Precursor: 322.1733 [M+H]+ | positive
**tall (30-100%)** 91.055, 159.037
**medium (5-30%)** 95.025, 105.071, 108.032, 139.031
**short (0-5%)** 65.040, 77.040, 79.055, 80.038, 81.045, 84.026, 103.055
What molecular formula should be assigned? C17H21F2N3O. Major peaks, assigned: 159.037 C6H5F2N2O+; 139.031 C6H4FN2O+; 108.032 C5H4N2O+; 103.055 C8H7+; 95.025 C4H3N2O+. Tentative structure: CC(C)C(CNC(=O)c1ccn(CC(F)F)n1)c1ccccc1. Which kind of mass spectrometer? Bruker timsTOF Pro 2. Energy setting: 60 eV. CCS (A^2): 176.1.
